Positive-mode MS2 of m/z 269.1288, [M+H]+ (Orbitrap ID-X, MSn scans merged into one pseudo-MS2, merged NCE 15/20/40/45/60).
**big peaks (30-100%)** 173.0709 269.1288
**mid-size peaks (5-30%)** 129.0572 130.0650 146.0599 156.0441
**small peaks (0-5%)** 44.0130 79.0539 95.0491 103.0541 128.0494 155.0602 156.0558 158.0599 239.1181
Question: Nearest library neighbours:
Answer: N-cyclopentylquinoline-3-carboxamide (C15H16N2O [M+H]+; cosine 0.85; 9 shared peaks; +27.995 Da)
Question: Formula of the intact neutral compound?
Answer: C16H16N2O2
Question: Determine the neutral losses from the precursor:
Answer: CH2O (formaldehyde) to 239.1181
Question: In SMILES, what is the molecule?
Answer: O=C(NC1C=CC(CO)C1)c1cccc2cnccc12
